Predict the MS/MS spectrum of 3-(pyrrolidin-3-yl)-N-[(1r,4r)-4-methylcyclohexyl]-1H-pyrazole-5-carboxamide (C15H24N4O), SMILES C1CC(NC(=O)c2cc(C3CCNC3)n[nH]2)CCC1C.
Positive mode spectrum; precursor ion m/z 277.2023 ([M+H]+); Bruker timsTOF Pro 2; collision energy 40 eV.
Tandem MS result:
- intense [30-100%]: 164.0829 [C8H10N3O+]
- moderate [5-30%]: 135.0561 [C7H7N2O+] / 162.0671 [C8H8N3O+]
- faint [0-5%]: 181.1091 [C8H13N4O+]
Collision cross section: 182.1
